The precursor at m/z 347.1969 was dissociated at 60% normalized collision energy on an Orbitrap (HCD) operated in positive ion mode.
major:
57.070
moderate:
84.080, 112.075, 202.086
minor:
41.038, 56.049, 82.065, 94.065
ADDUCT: [M+H]+
CANDIDATE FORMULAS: C12H26N8O2S (-0.9 ppm), C19H26N2O4 (+1.1 ppm), C16H30ClF3O2 (+2.8 ppm), C14H27ClN6O2 (+3.5 ppm), C9H27FN8O3S (-4.2 ppm); 22 CHNOPSFCl formulas within 5 ppm
FORMULA: C19H26N2O4
FRAGMENTS: 112.075 C6H10NO+; 84.080 C5H10N+; 57.070 C4H9+
SMILES: C1CN(C(=O)C(C)(C)C)CCC1C(=O)Nc1ccc2c(c1)OCCO2
